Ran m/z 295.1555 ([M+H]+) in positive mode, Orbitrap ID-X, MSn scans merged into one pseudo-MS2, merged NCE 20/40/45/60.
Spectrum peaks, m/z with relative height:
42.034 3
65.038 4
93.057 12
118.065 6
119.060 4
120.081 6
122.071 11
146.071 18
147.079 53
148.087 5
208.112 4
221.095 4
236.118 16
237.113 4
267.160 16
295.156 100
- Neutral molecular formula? C17H18N4O
- Give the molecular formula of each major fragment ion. 267.160 C16H19N4+, 147.079 C8H9N3+, 146.071 C8H8N3+
- How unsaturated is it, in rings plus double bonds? 11
- Structure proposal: Cc1cccc(N(C)C(=O)c2cc(C)nc3n[nH]c(C)c23)c1
